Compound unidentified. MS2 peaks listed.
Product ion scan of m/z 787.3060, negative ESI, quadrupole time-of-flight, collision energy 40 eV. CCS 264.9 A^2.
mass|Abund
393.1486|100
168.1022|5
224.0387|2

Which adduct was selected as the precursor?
[2M-H]-
Write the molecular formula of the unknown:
C19H26N2O5S
Proposed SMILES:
CNS(=O)(=O)c1ccc(CCC(=O)N2C(C(=O)O)CC3CCCCC32)cc1
